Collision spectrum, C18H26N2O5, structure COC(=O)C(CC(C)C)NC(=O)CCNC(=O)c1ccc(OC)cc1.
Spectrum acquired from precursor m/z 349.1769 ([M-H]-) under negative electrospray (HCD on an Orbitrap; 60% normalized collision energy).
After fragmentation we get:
41.9979 (100, CNO-), 110.0967 (7, C7H12N-), 135.0919 (5, C8H11N2-), 150.0551 (8, C8H8NO2-), 154.0860 (23, C8H12NO2-), 229.1324 (11)
